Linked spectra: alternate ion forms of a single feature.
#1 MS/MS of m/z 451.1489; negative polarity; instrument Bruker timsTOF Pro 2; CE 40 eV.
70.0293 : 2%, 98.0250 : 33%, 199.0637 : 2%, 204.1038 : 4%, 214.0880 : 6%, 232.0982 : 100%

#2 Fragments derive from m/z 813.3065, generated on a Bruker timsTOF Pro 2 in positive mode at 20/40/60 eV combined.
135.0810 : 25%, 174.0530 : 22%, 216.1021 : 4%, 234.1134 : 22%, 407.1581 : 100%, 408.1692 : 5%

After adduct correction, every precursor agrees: 406.1507 from 451.1489 as [M+HCOO]-; 406.1496 from 813.3065 as [2M+H]+.
1. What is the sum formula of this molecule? C21H21F3N2O3
2. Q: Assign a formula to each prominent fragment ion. from the [M+HCOO]- precursor, 232.0982 C13H14NO3-; 98.0250 C4H4NO2-
3. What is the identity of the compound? N-[2-(4-methoxyphenyl)ethyl]-5-oxo-1-[3-(trifluoromethyl)phenyl]pyrrolidine-3-carboxamide
4. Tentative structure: COc1ccc(CCNC(=O)C2CC(=O)N(c3cccc(C(F)(F)F)c3)C2)cc1
